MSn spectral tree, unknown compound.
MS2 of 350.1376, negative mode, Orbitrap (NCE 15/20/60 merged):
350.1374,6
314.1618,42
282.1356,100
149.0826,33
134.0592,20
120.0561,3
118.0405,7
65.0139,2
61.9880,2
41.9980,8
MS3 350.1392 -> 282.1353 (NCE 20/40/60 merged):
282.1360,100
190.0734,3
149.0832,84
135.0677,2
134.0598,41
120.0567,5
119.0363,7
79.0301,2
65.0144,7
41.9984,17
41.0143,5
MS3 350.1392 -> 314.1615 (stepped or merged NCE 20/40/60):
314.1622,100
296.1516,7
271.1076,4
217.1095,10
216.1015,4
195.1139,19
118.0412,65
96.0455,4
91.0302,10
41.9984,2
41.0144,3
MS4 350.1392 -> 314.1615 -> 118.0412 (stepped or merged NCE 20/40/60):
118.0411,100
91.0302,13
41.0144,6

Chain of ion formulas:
C16H21ClN5O2- -(CH5ClO)-> C15H16N5O-
C16H21ClN5O2- -(ClH)-> C16H20N5O2- -(C10H16N2O2)-> C6H4N3-
ADDUCT: [M+Cl]-
FORMULA: C16H21N5O2
SMILES: CC(C)C(NC(=O)C1CCCC(=O)N1)c1nnc2ccccn12
